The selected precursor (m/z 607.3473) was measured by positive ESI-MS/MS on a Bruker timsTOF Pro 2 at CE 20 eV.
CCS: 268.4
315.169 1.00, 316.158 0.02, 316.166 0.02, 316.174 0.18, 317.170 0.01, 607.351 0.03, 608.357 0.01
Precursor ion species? [2M+Na]+. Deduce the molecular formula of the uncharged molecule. C16H24N2O3.
